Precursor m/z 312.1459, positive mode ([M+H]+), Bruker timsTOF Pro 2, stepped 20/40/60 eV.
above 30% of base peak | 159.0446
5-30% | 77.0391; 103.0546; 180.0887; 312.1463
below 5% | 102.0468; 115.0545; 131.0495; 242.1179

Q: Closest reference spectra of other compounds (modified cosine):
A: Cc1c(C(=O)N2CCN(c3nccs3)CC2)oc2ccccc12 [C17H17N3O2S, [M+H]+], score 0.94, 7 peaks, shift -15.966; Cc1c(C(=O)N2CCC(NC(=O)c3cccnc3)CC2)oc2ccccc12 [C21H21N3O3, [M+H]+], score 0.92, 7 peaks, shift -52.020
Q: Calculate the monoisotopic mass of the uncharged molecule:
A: 311.1382
Q: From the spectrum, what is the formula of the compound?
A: C16H17N5O2
Q: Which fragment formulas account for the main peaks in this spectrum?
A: 180.0887 C7H10N5O+; 159.0446 C10H7O2+; 103.0546 C8H7+
Q: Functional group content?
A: amide; benzene ring; piperidine; furan
Q: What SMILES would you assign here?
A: Cc1c(C(=O)N2CCCC(c3nnn[nH]3)C2)oc2ccccc12
